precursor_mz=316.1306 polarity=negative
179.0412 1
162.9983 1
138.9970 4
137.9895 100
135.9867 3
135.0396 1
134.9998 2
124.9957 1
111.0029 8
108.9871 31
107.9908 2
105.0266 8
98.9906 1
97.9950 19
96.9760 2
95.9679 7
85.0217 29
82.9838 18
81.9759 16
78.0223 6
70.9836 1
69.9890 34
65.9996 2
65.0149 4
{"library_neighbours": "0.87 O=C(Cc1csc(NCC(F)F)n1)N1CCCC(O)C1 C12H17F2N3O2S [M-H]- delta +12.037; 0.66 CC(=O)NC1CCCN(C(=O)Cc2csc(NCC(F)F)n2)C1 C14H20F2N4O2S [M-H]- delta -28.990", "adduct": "[M-H]-", "neutral_mass": "317.1373", "candidate_formulas": "C16H25ClFNS (-0.5 ppm), C14H21F2N3OS (+1.7 ppm), C15H22F2NO2P (+7.1 ppm); 41 CHNOPSFCl formulas within 10 ppm", "formula": "C14H21F2N3OS", "rdbe": "5", "smiles": "O=C(Cc1csc(NCC(F)F)n1)N1CCCC(C)C1C", "name": "2-{2-[(2,2-difluoroethyl)amino]-1,3-thiazol-4-yl}-1-(2,3-dimethylpiperidin-1-yl)ethan-1-one", "instrument": "Bruker timsTOF Pro 2", "collision_energy": "60 eV", "ccs": "171.8"}
